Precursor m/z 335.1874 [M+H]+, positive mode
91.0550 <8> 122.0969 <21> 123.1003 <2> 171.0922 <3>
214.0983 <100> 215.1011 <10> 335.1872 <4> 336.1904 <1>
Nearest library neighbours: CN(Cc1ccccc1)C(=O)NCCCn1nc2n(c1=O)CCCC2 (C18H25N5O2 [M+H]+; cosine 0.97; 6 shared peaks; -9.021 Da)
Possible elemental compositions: C20H22N4O (+2.3 ppm), C20H30S2 (+3.7 ppm), C15H22F4N4 (+6.2 ppm), C19H26O5 (+6.3 ppm); 31 CHNOPSFCl formulas within 10 ppm
State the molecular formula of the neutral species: C20H22N4O
Looking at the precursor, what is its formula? C20H23N4O+
Molecular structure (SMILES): CN(Cc1ccccc1)C(=O)NCCc1ccn(-c2ccccc2)n1
What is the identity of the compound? 1-benzyl-1-methyl-3-[2-(1-phenyl-1H-pyrazol-3-yl)ethyl]urea
Instrument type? Bruker timsTOF Pro 2
Which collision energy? 20 eV
Collision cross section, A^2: 180.3
